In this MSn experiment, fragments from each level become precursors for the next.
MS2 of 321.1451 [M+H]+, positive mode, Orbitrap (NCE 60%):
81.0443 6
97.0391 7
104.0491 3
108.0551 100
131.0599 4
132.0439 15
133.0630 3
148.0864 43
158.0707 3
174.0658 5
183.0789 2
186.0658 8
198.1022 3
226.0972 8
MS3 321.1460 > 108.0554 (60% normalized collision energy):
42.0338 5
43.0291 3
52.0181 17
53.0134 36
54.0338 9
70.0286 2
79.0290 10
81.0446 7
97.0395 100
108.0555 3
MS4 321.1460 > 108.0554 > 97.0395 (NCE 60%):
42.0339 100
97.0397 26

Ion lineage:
C17H17N6O+ -(C12H11N3O)-> C5H6N3+
Top-ranked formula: C17H16N6O. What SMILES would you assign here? O=c1ccc(-c2ccncc2)nn1CC1CN(c2ncccn2)C1.
